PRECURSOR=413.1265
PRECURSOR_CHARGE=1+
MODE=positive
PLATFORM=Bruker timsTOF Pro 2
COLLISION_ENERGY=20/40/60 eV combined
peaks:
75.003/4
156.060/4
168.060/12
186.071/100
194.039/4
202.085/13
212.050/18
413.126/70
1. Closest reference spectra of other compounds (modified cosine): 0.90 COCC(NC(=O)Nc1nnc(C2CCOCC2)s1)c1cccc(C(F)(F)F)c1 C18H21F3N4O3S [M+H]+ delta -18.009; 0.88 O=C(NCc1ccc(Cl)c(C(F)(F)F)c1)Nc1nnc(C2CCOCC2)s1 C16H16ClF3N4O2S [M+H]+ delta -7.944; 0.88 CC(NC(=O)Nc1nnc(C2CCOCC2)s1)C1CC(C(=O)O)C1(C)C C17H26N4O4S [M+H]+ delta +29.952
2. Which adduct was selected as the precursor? [M+H]+
3. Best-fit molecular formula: C18H19F3N4O2S
4. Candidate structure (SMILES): O=C(Nc1nnc(C2CCOCC2)s1)NC1(c2ccc(C(F)(F)F)cc2)CC1
